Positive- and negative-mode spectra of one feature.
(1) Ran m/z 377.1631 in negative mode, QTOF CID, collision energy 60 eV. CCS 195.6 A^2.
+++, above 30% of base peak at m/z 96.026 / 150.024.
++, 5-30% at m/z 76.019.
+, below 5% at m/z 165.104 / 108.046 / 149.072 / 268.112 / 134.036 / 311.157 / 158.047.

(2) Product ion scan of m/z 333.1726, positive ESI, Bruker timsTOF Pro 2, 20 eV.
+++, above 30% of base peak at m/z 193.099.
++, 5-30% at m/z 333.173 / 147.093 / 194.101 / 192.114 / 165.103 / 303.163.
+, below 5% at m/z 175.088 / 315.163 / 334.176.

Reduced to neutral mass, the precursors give 332.1649 from 377.1631 as [M+HCOO]-, 332.1653 from 333.1726 as [M+H]+.
Composition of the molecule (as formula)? C17H21FN4O2
Exercise: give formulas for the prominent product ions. from the [M+HCOO]- precursor, 150.024 C7H3FN2O-, 96.026 C5H3FN-, 76.019 C5H2N-
Identify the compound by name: N-[(1S)-1-(5-fluoropyridin-3-yl)ethyl]-1-methyl-3-(oxan-4-yl)-1H-pyrazole-4-carboxamide
Can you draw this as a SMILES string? CC(NC(=O)c1cn(C)nc1C1CCOCC1)c1cncc(F)c1
